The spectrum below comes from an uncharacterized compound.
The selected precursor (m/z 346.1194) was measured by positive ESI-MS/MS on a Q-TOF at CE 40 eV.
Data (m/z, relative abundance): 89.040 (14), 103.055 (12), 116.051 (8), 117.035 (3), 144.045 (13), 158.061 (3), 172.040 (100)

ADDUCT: [M+H]+
FORMULA: C20H15N3O3
SMILES: O=C(NCc1ncc(-c2ccccc2)o1)c1ccc(-c2cnco2)cc1
